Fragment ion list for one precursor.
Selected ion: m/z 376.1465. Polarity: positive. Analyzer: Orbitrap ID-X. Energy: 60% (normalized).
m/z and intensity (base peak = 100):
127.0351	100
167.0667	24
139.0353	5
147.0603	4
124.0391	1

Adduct [M+H]+ -> M = 376.1465 - 1.0073 = 375.1392 Da
Mass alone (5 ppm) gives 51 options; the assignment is C19H19F2N3O3, error -0.6 ppm, RDBE 11.
Proposed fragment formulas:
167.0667 C10H9F2+, loss of C9H11N3O3
147.0603 C10H8F+, loss of C9H12FN3O3
139.0353 C8H5F2+, loss of C11H15N3O3
127.0351 C7H5F2+, loss of C12H15N3O3
Structure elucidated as O=C(NCc1nc2c(c(=O)[nH]1)COCC2)C1(c2c(F)cccc2F)CCC1; its formula is C19H19F2N3O3.
